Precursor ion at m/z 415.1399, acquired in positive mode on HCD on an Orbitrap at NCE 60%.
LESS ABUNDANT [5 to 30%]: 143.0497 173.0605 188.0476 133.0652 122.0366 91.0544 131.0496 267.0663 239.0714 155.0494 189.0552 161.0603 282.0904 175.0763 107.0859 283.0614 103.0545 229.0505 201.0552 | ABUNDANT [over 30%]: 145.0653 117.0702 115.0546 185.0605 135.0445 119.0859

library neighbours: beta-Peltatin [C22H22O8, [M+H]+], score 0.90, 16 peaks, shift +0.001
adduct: [M+H]+
neutral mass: 414.1315
formula: C22H22O8
precursor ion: C22H23O8+
fragments: 188.0476 C11H8O3+; 185.0605 C12H9O2+; 173.0605 C11H9O2+; 145.0653 C10H9O+; 143.0497 C10H7O+; 135.0445 C8H7O2+; 133.0652 C9H9O+; 115.0546 C9H7+
class: Lignan lactones / Podophyllotoxins
np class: Shikimates and Phenylpropanoids / Lignans
smiles: COc1cc(C2c3cc4c(cc3C(O)C3COC(=O)C23)OCO4)cc(OC)c1OC
name: podophyllotoxin
